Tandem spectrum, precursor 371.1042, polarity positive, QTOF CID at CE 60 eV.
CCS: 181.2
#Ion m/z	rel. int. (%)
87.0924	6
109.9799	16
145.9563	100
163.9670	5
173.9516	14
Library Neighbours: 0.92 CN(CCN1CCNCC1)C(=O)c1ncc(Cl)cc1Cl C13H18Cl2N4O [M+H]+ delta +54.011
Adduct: [M+H]+
Neutral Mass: 370.0963
Formula: C16H20Cl2N4O2
Name: 1-[1-(3,5-dichloropyridine-2-carbonyl)piperidine-3-carbonyl]piperazine
Smiles: O=C(c1ncc(Cl)cc1Cl)N1CCCC(C(=O)N2CCNCC2)C1
